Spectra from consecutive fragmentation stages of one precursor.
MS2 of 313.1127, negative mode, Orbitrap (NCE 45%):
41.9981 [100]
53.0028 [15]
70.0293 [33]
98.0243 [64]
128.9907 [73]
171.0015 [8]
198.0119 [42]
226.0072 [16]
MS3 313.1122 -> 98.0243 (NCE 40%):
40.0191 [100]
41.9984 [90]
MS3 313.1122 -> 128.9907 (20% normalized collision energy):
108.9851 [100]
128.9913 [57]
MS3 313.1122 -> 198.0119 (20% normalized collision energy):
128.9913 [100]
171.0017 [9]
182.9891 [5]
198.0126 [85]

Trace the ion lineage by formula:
C15H19ClFN2O2- -(C11H15ClFN)-> C4H4NO2-
C15H19ClFN2O2- -(C9H16N2O2)-> C6H3ClF-
Anyone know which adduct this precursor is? [M-H]-
Neutral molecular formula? C15H20ClFN2O2
Structure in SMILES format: N(C(=O)c1cc(F)cc(Cl)c1)C(CO)CN1CCCCC1
